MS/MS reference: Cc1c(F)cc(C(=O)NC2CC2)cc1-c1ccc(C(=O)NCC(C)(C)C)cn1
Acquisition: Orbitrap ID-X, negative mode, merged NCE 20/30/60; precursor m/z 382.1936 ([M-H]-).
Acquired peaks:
**intense** 269.1084, 382.1918 [C22H25FN3O2-]
**moderate** 186.0721 [C12H9FN-], 192.0825 [C11H11FNO-]
**faint** 76.0188 [C5H2N-], 109.0455 [C7H6F-], 134.0409 [C8H5FN-], 166.0657 [C12H8N-]
